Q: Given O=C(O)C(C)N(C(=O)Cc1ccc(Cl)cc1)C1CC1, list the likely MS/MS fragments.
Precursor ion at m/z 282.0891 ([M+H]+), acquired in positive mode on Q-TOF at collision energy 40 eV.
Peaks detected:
84.0815/43 99.0001/2 125.0164/100 130.0868/5
